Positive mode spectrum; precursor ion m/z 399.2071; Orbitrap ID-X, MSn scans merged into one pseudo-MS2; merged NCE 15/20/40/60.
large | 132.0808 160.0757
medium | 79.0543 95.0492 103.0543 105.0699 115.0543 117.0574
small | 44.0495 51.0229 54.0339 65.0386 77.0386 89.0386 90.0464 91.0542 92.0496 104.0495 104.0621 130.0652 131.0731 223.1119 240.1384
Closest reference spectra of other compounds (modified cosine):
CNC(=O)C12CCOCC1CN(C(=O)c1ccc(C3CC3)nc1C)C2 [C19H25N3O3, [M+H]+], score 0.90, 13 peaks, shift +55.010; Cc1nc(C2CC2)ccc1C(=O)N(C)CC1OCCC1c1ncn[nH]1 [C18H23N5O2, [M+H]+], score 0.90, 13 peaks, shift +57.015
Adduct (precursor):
[M+H]+
Neutral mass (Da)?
398.1994
Best-fit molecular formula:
C26H26N2O2
Sum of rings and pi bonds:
15
Structure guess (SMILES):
c1cccc(CC(Cc2ccccc2)C(=O)NC(C)c2ccc3c(c2)CC(=O)N3)c1
